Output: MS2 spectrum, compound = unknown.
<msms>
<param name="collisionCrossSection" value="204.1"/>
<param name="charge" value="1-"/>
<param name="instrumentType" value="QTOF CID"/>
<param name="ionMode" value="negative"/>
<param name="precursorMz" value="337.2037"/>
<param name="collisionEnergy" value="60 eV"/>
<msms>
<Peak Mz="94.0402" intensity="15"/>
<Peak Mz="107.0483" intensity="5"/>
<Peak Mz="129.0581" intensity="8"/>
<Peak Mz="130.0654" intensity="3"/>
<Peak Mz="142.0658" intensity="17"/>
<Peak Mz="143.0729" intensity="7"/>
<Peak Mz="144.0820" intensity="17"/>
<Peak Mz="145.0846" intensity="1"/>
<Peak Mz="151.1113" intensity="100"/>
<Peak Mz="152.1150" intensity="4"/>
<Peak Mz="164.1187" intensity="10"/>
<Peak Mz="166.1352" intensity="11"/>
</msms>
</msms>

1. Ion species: [M-H]-
2. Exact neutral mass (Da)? 338.2107
3. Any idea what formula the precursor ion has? C20H25N4O-
4. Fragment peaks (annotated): 166.1352 C9H16N3-, 164.1187 C9H14N3-, 144.0820 C10H10N-, 142.0658 C10H8N-, 130.0654 C9H8N-, 129.0581 C9H7N-, 94.0402 C4H4N3-
5. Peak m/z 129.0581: C9H7N-
6. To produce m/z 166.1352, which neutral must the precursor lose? C11H9NO
7. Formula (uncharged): C20H26N4O
8. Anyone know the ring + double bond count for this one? 10
9. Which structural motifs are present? amide, benzene ring, indole, pyrazole
10. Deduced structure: Cc1cccc2[nH]cc(CC(=O)Nc3cc(CCC(C)C)nn3C)c12
